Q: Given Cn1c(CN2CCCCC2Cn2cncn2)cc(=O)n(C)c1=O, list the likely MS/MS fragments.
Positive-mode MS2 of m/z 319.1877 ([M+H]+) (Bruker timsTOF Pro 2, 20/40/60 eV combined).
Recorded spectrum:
|| mass/charge || Rel. Int. || annotation ||
|| 82.065 || 4 || C5H8N+ ||
|| 84.081 || 4 || C5H10N+ ||
|| 96.045 || 4 ||  ||
|| 96.081 || 4 || C6H10N+ ||
|| 110.097 || 7 || C7H12N+ ||
|| 113.071 || 3 || C5H9N2O+ ||
|| 125.071 || 14 || C6H9N2O+ ||
|| 134.096 || 5 ||  ||
|| 139.087 || 9 ||  ||
|| 153.066 || 5 || C7H9N2O2+ ||
|| 163.123 || 5 ||  ||
|| 165.139 || 4 ||  ||
|| 193.134 || 5 ||  ||
|| 222.160 || 9 || C12H20N3O+ ||
|| 250.156 || 100 || C13H20N3O2+ ||
|| 319.188 || 18 || C15H23N6O2+ ||
